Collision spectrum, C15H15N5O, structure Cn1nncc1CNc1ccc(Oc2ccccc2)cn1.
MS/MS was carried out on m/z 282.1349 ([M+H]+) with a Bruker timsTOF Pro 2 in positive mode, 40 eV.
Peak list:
• 84.056 / 43
• 105.045 / 4
• 106.053 / 3
• 115.055 / 14
• 142.066 / 3
• 170.061 / 18
• 172.075 / 3
• 199.087 / 100
Ion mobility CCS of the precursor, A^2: 171.8
